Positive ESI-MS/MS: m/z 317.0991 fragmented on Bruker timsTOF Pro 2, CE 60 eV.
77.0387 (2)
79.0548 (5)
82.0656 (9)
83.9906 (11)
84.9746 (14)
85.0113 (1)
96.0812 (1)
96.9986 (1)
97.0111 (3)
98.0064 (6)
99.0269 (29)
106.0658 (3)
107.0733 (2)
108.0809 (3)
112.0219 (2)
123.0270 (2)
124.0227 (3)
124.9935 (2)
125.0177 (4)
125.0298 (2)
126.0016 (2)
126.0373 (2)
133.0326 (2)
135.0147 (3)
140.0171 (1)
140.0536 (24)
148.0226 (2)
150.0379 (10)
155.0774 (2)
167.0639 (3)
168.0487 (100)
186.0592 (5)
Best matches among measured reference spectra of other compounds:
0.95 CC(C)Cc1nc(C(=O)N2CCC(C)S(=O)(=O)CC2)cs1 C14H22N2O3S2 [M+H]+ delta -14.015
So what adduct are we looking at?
[M+H]+
So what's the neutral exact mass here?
316.0915
Which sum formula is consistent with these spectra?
C13H20N2O3S2
Name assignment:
N-(3-methyl-1,1-dioxo-1lambda6-thiolan-3-yl)-2-(2-methylpropyl)-1,3-thiazole-4-carboxamide
Identify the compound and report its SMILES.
CC(C)Cc1nc(C(=O)NC2(C)CCS(=O)(=O)C2)cs1
